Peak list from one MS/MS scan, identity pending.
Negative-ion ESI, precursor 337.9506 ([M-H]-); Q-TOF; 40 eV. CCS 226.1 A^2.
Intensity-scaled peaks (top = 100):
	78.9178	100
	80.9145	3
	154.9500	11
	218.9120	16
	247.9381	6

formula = C10H11BrFNO4S
smiles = CN(CCF)S(=O)(=O)c1ccc(C(=O)O)cc1Br
